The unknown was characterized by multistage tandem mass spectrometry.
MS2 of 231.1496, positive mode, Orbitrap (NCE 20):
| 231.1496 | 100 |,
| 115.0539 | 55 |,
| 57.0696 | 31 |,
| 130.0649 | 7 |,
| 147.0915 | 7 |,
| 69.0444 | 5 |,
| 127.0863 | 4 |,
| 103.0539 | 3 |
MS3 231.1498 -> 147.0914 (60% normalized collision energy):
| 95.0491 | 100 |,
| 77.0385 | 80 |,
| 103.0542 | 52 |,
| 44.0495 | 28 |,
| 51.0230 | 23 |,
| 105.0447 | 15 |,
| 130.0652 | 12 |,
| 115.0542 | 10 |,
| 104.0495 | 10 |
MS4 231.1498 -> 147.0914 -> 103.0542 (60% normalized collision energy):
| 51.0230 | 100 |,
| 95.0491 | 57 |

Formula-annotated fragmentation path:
C14H19N2O+ -(C5H8O)-> C9H11N2+ -(CH4N2)-> C8H7+
ADDUCT	[M+H]+
FORMULA	C14H18N2O
SMILES	CC(C)(C)C(=O)N1N=CCC1c1ccccc1
